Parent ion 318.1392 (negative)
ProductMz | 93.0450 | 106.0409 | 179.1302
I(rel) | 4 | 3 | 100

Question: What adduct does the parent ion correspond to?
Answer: [M-H]-
Question: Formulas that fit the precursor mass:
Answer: C15H21N5OS (-0.6 ppm), C10H24F2N3O4P (-2.4 ppm), C14H25NO5S (+3.5 ppm), C12H22FN5O2S (-4.2 ppm), C16H22N3O2P (+4.7 ppm); 32 CHNOPSFCl formulas within 10 ppm
Question: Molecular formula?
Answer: C15H21N5OS
Question: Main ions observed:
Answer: 179.1302 C9H15N4-; 93.0450 C5H5N2-
Question: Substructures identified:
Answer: tertiary amine; urea; piperazine; thiophene; imidazole
Question: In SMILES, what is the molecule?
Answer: CCN1CCN(C(=O)NCc2ccsc2)CC1c1ncc[nH]1
Question: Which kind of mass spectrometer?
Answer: Bruker timsTOF Pro 2
Question: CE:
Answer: stepped 20/40/60 eV
Question: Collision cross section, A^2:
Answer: 175.6
